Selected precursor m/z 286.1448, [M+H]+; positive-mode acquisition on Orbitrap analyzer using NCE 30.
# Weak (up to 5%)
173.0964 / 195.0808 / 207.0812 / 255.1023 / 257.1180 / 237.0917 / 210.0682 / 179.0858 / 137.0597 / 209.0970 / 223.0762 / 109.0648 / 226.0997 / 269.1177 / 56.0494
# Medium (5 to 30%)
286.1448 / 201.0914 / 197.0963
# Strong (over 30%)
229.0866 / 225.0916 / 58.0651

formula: C17H19NO3
class: Alkaloids and derivatives > Amaryllidaceae alkaloids > Galanthamine-type amaryllidaceae alkaloids
groups: ketone, methoxy, tertiary amine, benzene ring
smiles: COc1ccc2c3c1OC1CC(=O)C=CC31CCN(C)C2
name: Galanthaminone
